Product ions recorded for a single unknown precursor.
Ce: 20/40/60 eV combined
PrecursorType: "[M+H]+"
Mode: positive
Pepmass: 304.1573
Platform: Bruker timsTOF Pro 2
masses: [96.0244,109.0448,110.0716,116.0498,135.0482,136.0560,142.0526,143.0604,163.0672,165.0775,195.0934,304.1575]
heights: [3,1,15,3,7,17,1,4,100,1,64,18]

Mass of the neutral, [M+H]+ basis: 304.1573 - 1.0073 = 303.1500 Da
Considering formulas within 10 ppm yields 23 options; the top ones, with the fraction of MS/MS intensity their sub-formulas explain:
C15H18FN5O +1.6 ppm, 100%
C13H23FN3O2P -3.9 ppm, 96%
C8H23FN5O4P +9.4 ppm, 76%
Final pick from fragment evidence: C15H18FN5O, at +1.6 ppm, RDBE 9.
Fragment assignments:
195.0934 C10H12FN2O+, loss of C5H7N3
163.0672 C9H8FN2+, loss of C6H11N3O
143.0604 C9H7N2+, loss of C6H12FN3O
136.0560 C8H7FN+, loss of C7H12N4O
135.0482 C8H6FN+, loss of C7H13N4O
110.0716 C5H8N3+, loss of C10H11FN2O
96.0244 C5H3FN+, loss of C10H16N4O
Best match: 3-fluoro-2-[(2S,4R)-4-methoxy-2-{5H,6H,7H-pyrrolo[2,1-c][1,2,4]triazol-3-yl}pyrrolidin-1-yl]pyridine (C15H18FN5O), SMILES COC1CC(c2nnc3n2CCC3)N(c2ncccc2F)C1
Note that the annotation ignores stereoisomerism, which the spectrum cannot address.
